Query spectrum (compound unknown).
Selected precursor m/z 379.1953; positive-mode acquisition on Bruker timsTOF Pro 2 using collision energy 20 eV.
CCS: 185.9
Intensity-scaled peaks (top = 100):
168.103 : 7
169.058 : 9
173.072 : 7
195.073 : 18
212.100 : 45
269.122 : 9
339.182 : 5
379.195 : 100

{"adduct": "[M+H]+", "formula": "C19H24F2N4O2", "groups": "amide; benzene ring; imidazole", "smiles": "C1(C(=O)NCC(=O)NC(C)c2nc3ccccc3n2C(F)F)CCCCC1"}
